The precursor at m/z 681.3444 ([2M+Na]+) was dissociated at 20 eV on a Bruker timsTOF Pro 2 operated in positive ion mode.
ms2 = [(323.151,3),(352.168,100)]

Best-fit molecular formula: C15H27N3O3S
